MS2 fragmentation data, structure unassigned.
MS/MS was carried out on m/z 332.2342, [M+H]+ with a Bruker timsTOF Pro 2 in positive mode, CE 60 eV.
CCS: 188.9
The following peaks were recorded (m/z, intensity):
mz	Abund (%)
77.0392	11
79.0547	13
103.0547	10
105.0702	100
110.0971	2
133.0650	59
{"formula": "C19H29N3O2", "smiles": "C1CC(CNC(=O)c2c(C)cccc2C)CCN1CC(=O)N(C)C"}
